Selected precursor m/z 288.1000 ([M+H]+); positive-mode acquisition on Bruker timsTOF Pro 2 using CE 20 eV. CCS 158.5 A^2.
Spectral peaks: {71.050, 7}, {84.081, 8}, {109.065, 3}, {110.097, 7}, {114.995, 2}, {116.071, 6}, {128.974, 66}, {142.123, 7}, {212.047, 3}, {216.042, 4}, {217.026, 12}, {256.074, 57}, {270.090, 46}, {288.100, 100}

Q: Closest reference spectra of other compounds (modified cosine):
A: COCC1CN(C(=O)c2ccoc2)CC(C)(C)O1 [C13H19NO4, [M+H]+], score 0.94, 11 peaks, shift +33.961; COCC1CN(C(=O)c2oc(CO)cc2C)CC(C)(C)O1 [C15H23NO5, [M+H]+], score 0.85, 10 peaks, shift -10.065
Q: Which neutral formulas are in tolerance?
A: C13H18ClNO4 (+1.0 ppm), C19H13NO2 (-6.6 ppm), C12H15F2N3OS (+8.1 ppm); 33 CHNOPSFCl formulas within 10 ppm
Q: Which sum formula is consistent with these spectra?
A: C13H18ClNO4
Q: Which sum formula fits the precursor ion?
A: C13H19ClNO4+
Q: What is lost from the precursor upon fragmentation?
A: H2O (water) to 270.090, CH4O (methanol) to 256.074
Q: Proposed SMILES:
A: O1C(COC)CN(C(=O)c2ccoc2Cl)CC1(C)C
